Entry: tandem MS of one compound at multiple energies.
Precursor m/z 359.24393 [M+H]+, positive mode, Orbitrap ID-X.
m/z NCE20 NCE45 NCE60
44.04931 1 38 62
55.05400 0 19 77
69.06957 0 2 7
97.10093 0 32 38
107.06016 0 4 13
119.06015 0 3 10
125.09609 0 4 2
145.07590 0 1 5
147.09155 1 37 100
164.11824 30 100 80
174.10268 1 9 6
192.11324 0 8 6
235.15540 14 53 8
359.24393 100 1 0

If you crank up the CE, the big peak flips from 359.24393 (C20H31N4O2+) to 147.09155 (C9H11N2+).
Which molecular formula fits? C20H30N4O2. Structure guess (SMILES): CC(NC(=O)CC1CCCCC1)C(=O)NC1CCN(c2ccccn2)C1.
